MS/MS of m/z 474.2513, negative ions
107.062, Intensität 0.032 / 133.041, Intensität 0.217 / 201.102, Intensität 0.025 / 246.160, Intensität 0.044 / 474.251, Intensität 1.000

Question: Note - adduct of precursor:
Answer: [M-H]-
Question: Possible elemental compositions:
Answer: C27H33N5O3 (+0.5 ppm), C16H38FN7O6S (-0.5 ppm), C17H39F2N7O2S2 (+2.3 ppm), C24H40ClF2N3S (-2.9 ppm); 62 CHNOPSFCl formulas within 5 ppm
Question: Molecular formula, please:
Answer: C27H33N5O3
Question: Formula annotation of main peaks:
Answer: 246.160 C14H20N3O-, 133.041 C7H5N2O-, 107.062 C6H7N2-
Question: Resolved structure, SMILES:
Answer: O=C(CN1CCCCCC1)Nc1cccc(NC(=O)C2CCN(c3nc4ccccc4o3)CC2)c1
Question: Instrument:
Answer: Orbitrap ID-X
Question: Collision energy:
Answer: merged NCE 20/45/60
